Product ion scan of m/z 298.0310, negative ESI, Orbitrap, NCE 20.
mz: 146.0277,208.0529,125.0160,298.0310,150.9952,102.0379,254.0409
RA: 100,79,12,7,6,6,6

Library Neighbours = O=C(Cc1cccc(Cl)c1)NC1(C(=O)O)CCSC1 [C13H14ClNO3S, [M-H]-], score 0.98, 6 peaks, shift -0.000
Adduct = [M-H]-
Candidate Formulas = C13H14ClNO3S (-0.1 ppm), C7H13ClF3NO6 (-0.2 ppm), C10H9N3O8 (-2.3 ppm), C16H7F2NO3 (-3.8 ppm); 31 CHNOPSFCl formulas within 5 ppm
Formula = C13H14ClNO3S
Precursor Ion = C13H13ClNO3S-
Fragments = 254.0409 C12H13ClNOS-; 208.0529 C11H11ClNO-; 150.9952 C8H4ClO-; 146.0277 C5H8NO2S-; 125.0160 C7H6Cl-; 102.0379 C4H8NS-
Smiles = O=C(Cc1ccc(Cl)cc1)NC1(C(=O)O)CCSC1
